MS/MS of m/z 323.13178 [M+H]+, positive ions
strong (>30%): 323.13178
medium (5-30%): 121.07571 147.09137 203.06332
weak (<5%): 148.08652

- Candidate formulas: C10H19F5N4S (-1.7 ppm), C17H22O4S (+1.9 ppm), C18H18N4S (-2.2 ppm), C15H24F2OS2 (+2.6 ppm); 23 CHNOPSFCl formulas within 5 ppm
- Which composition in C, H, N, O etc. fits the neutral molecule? C18H18N4S
- Fragment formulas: 203.06332 C11H11N2S+; 147.09137 C9H11N2+; 121.07571 C7H9N2+
- Any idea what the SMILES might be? c1ccc(-c2csc(N3CCN(c4ccccn4)CC3)n2)cc1
- Which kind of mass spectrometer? Orbitrap ID-X
- Which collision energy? 20% (normalized)
